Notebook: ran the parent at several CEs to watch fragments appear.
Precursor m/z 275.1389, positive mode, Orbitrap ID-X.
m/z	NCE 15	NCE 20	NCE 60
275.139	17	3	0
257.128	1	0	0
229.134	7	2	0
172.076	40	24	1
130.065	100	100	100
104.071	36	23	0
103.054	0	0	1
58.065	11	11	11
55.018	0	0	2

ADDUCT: [M+H]+
FORMULA: C15H18N2O3
SMILES: CCC(NC(=O)CCc1c[nH]c2ccccc12)C(=O)O
